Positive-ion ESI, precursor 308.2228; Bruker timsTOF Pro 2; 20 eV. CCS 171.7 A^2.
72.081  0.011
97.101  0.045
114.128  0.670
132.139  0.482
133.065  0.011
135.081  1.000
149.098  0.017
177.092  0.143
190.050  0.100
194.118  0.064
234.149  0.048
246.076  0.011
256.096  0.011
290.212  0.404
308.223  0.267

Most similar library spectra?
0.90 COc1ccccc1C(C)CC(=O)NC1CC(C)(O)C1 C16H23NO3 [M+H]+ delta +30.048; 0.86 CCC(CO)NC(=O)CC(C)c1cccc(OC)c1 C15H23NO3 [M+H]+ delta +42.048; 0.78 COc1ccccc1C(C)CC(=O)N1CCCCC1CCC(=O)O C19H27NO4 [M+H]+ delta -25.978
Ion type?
[M+H]+
What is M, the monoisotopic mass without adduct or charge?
307.2147
Proposed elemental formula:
C18H29NO3
Assign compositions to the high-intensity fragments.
290.212 C18H28NO2+; 177.092 C11H13O2+; 135.081 C9H11O+; 132.139 C7H18NO+; 114.128 C7H16N+
Loss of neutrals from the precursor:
H2O (water) to 290.212
Rings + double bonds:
5
Substructures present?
amide; alcohol; methoxy; benzene ring
Deduced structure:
CC(CC(=O)NC(CC)C(O)C(C)C)c1ccccc1OC
